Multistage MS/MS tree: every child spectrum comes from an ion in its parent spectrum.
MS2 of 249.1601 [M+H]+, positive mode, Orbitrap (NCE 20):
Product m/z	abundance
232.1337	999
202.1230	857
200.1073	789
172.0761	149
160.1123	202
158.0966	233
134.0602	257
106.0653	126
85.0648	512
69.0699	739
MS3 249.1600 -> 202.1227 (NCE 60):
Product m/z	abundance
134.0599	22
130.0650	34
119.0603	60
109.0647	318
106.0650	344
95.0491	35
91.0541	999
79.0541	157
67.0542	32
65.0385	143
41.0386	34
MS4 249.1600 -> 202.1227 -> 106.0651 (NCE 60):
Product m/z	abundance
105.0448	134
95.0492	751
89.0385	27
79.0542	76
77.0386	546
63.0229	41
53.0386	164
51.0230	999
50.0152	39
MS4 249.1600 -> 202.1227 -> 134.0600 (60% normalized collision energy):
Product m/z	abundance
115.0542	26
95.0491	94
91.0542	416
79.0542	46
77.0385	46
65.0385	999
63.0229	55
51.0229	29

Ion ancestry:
C14H21N2O2+ -(CH5NO)-> C13H16NO+ -(C6H8O)-> C7H8N+
C14H21N2O2+ -(CH5NO)-> C13H16NO+ -(C5H8)-> C8H8NO+
Chemical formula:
C14H20N2O2
Structural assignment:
COC1(CC(=O)Nc2cccc(CN)c2)CCC1
